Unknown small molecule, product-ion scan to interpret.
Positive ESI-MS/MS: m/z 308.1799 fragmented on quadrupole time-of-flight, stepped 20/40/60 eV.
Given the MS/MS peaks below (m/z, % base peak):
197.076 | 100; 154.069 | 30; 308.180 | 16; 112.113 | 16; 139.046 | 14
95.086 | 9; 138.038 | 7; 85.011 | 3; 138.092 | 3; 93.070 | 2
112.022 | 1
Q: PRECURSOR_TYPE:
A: [M+H]+
Q: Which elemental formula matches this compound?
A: C16H25N3OS
Q: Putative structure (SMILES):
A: CC(C)c1nc(CCNC(=O)N2CC3CCCC3C2)cs1
Q: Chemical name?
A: N-{2-[2-(propan-2-yl)-1,3-thiazol-4-yl]ethyl}-octahydrocyclopenta[c]pyrrole-2-carboxamide
